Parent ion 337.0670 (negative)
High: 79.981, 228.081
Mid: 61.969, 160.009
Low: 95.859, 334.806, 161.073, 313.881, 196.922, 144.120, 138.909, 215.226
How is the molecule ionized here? [M-H]-
Anyone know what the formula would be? C15H15FN2O4S
Determine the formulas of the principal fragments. 228.081 C14H11FNO-; 79.981 H2NO2S-; 61.969 NOS-
The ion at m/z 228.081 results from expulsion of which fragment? CH3NO3S
Give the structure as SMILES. Cc1oc(C(=O)Nc2ccc(C3CC3)c(F)c2)cc1S(N)(=O)=O
Instrument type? Bruker timsTOF Pro 2
CE: 40 eV
Collision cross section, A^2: 190.1
